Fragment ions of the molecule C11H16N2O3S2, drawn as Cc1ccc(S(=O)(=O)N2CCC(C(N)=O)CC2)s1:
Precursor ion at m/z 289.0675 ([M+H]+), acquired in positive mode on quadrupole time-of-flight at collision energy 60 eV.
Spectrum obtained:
- S (30-100%): 85.0108,97.0107,113.0056
- M (5-30%): 68.9795,69.0331,82.0652,84.0808,87.0067,160.9725
- W (0-5%): 80.0495,80.0530,94.0651,99.0072,114.0047,115.0008
